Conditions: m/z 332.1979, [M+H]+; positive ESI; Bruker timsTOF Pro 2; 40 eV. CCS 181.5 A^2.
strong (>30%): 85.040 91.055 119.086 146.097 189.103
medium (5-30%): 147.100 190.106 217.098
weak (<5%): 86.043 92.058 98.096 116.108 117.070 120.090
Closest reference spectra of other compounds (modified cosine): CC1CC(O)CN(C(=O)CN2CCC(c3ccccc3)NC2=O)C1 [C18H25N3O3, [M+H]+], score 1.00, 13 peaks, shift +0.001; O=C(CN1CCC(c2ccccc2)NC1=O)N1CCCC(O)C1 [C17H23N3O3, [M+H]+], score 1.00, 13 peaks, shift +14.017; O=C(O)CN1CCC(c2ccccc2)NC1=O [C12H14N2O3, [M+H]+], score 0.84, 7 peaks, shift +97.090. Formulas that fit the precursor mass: C18H25N3O3 (+3.1 ppm), C16H27F2N3S (+3.8 ppm), C13H25F4N3O2 (+7.0 ppm); 24 CHNOPSFCl formulas within 10 ppm. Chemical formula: C18H25N3O3. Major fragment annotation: 189.103 C11H13N2O+; 146.097 C10H12N+; 119.086 C9H11+; 91.055 C7H7+; 85.040 C3H5N2O+. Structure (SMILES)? CC1CCC(O)CN1C(=O)CN1CCC(c2ccccc2)NC1=O.
